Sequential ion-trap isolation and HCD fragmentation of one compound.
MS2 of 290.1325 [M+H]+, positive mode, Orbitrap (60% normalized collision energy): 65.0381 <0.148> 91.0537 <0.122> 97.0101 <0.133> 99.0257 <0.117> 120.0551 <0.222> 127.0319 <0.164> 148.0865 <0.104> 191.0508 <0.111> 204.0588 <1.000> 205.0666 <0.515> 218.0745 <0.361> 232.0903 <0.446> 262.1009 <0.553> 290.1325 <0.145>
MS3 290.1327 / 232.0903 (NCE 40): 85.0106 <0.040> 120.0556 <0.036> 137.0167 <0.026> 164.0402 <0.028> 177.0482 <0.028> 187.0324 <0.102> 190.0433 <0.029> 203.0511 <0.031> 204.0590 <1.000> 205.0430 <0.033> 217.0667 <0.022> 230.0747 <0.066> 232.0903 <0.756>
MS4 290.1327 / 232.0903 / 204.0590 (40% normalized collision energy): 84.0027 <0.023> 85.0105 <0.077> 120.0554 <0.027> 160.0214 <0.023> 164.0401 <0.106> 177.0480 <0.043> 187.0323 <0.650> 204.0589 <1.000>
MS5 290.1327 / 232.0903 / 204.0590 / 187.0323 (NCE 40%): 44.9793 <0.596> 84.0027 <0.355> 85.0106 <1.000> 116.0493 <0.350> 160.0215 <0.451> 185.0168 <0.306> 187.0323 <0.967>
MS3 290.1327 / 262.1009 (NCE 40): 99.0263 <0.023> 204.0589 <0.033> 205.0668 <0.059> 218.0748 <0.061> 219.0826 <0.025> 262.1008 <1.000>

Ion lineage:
C15H20N3OS+, minus C3H6O gives C12H14N3S+, minus C2H4 gives C10H10N3S+, minus H3N gives C10H7N2S+
C15H20N3OS+, minus C2H4 gives C13H16N3OS+
Neutral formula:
C15H19N3OS
Give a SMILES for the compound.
CCNc1cc(-c2nc(C3CCOCC3)cs2)ccn1
